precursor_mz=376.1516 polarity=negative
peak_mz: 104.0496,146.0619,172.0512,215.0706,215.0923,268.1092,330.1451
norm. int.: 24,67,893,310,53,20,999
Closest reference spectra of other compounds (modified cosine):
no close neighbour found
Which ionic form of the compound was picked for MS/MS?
[M+HCOO]-
Formula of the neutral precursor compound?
C17H21N3O4
Proposed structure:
COC1(c2noc(-c3ccc(CNC(C)=O)cc3)n2)CCOCC1
Instrument:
Bruker timsTOF Pro 2
CE:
20/40/60 eV combined
CCS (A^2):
202.6
